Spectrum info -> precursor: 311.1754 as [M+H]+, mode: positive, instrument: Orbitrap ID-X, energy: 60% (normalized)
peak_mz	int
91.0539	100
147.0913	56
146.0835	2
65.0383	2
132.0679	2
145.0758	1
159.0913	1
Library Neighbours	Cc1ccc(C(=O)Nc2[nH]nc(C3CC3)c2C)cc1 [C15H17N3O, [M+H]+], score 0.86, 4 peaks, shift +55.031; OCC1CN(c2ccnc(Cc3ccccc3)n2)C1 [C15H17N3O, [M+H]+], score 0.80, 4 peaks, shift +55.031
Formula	C19H22N2O2
Smiles	Cc1cc2ncn(CC(O)COCc3ccccc3)c2cc1C
Name	1-(5,6-dimethylbenzimidazol-1-yl)-3-phenylmethoxypropan-2-ol
